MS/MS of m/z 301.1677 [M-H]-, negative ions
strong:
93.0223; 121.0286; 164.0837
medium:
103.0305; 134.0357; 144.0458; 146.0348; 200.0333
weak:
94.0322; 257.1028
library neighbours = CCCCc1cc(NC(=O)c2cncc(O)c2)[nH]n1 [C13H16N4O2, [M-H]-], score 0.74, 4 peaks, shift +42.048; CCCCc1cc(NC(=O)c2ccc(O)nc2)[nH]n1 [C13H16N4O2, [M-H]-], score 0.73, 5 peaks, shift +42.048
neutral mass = 302.1743
candidate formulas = C8H24ClFN8O (+1.4 ppm), C16H22N4O2 (+2.3 ppm), C9H19FN10O (+7.4 ppm); 16 CHNOPSFCl formulas within 10 ppm
formula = C16H22N4O2
fragments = 200.0333 C9H4N4O2-, 164.0837 C8H10N3O-, 144.0458 C9H6NO-, 134.0357 C6H4N3O-, 103.0305 C6H3N2-
smiles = c1(CCCC)cc(NC(=O)c2cncc(OC(C)C)c2)[nH]n1
instrument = Bruker timsTOF Pro 2
collision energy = 60 eV
ccs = 185.9
